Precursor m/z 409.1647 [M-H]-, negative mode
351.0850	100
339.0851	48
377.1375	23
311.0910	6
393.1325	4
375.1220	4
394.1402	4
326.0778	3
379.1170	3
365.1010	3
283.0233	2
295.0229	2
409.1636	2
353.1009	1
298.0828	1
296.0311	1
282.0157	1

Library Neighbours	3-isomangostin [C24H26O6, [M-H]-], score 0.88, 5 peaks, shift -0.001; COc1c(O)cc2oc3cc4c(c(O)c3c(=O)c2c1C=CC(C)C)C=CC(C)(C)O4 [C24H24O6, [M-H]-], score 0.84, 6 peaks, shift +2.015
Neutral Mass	410.1729
Candidate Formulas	C17H29ClF2N4OS (+0.3 ppm), C25H27FO2S (+1.0 ppm), C11H27N10O3PS (-1.5 ppm), C24H26O6 (-2.3 ppm); 69 CHNOPSFCl formulas within 5 ppm
Formula	C24H26O6
Fragments	393.1325 C23H21O6-; 377.1375 C23H21O5-; 375.1220 C23H19O5-; 339.0851 C19H15O6-; 311.0910 C18H15O5-
Class	1-benzopyrans
Groups	phenol; methoxy; benzene ring; prenyl
Smiles	Oc1cc(O)c(CC=C(C)C)c2oc3c(CC=C(C)C)c(OC)c(O)cc3c(=O)c12
Name	Cratoxyarborenone E
Reported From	Cratoxylum sumatranum, Cratoxylum arborescens
Instrument	Orbitrap ID-X
Collision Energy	NCE 45
